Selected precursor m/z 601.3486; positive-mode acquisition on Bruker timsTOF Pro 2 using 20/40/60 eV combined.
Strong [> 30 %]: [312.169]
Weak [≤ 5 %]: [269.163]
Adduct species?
[2M+Na]+
What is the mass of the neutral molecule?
289.1790
What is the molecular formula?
C16H23N3O2
Which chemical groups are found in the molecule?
amide, urea, benzene ring, piperidine
Top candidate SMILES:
CCc1ccc(C(=O)N2CCCCC2CNC(N)=O)cc1
